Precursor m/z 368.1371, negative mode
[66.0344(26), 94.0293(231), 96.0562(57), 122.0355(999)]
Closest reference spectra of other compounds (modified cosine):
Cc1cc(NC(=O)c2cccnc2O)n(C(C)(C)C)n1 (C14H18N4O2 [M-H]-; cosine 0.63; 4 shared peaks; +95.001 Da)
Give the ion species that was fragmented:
[M+HCOO]-
Formula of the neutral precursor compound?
C17H17N5O2
Top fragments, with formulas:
122.0355 C5H4N3O-, 96.0562 C4H6N3-, 94.0293 C5H4NO-
Index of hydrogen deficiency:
12
Which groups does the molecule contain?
urea; benzene ring; pyridine; pyrazole
Annotation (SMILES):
Cc1cn[nH]c1NC(=O)Nc1ccc(Cn2ccccc2=O)cc1
Instrument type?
Orbitrap ID-X
CE:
60% (normalized)
